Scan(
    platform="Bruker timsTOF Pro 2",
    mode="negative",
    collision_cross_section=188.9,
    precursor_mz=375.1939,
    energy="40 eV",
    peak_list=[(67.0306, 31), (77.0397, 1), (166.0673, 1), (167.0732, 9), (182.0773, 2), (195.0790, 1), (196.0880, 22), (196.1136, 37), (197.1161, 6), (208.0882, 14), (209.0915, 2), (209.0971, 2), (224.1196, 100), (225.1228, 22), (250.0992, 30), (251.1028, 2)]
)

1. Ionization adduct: [M-H]-
2. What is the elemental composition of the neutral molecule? C21H24N6O
3. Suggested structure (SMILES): Cc1nc2c3ccccc3nn2c(C)c1CCC(=O)NC(C)Cn1cccn1
